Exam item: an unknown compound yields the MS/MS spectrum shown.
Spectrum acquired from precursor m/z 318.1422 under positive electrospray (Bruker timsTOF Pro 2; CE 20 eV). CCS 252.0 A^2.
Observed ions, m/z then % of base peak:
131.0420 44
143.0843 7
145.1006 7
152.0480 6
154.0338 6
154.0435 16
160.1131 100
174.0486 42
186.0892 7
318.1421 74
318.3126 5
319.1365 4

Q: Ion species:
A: [M+H]+
Q: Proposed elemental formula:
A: C17H17F2N3O
Q: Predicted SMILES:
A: O=C(NC1CCCc2ccc(C)cc21)c1cc(C(F)F)ncn1
